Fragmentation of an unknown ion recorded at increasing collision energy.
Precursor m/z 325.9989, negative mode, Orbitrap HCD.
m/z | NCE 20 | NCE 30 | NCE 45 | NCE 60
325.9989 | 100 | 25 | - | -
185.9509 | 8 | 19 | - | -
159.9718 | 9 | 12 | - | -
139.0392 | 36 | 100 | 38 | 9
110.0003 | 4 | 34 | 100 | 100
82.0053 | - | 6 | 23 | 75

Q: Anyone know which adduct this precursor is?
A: [M-H]-
Q: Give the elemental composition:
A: C14H11Cl2NO4
Q: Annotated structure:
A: CCOc1coc(C(=O)Nc2ccc(Cl)c(Cl)c2)cc1=O
